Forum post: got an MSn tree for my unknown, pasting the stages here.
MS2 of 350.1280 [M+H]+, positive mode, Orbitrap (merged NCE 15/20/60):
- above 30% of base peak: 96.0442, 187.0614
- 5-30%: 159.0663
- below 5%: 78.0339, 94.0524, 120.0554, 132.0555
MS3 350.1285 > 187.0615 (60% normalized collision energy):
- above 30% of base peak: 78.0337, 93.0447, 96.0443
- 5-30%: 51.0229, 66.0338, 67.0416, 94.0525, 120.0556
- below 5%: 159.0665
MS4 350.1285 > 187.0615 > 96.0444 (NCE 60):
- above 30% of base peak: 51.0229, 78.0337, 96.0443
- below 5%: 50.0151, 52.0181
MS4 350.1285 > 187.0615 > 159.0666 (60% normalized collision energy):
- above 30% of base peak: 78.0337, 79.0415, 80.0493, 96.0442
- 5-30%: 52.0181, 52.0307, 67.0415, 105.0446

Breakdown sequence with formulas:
C15H20N5O3S+ -(C6H13NO2S)-> C9H7N4O+ -(C4HN3)-> C5H6NO+
C15H20N5O3S+ -(C6H13NO2S)-> C9H7N4O+ -(CO)-> C8H7N4+
Elemental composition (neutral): C15H19N5O3S. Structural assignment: CCN(C(=O)c1cnn(-c2ccccn2)c1N)C1CCS(=O)(=O)C1.
